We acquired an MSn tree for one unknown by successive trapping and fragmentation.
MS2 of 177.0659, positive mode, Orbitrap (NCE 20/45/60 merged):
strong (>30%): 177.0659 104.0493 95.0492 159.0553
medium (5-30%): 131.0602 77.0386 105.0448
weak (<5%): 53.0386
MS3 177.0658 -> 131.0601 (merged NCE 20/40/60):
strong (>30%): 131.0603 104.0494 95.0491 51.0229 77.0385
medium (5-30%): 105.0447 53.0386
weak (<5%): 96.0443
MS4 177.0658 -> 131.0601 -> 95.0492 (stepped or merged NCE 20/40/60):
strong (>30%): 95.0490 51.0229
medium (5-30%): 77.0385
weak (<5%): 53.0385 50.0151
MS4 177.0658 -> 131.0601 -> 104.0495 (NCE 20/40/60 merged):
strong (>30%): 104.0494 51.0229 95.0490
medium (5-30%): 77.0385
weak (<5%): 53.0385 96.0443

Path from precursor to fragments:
C9H9N2O2+ -(CH2O2)-> C8H7N2+ -(CHN)-> C7H6N+
Question: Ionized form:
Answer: [M+H]+
Question: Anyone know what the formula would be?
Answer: C9H8N2O2
Question: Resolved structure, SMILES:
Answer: Cc1cc(C(=O)O)c2[nH]ncc2c1
